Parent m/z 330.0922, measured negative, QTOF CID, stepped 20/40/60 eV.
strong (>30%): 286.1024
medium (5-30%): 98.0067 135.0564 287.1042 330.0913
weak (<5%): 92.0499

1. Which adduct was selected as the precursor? [M-H]-
2. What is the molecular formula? C16H17N3O3S
3. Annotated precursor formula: C16H16N3O3S-
4. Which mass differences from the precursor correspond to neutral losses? CO2 (carbon dioxide) to 286.1024
5. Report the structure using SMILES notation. Cc1cnc(C(NC(=O)c2ccc(C(=O)O)c(C)n2)C2CC2)s1
